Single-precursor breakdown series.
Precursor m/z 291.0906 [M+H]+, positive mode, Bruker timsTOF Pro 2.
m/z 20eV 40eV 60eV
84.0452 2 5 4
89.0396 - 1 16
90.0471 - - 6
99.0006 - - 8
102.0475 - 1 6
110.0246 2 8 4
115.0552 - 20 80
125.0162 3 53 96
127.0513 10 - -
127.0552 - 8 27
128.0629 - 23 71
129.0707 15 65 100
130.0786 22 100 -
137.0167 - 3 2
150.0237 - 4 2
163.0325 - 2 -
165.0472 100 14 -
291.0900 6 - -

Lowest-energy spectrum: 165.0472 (C10H10Cl+) on top. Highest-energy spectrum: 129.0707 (C10H9+) on top.
Which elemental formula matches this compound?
C15H15ClN2O2
Chemical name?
5-methyl-N-[(1r,3r)-3-(4-chlorophenyl)cyclobutyl]-1,3-oxazole-2-carboxamide
Can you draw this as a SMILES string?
Cc1cnc(C(=O)NC2CC(c3ccc(Cl)cc3)C2)o1
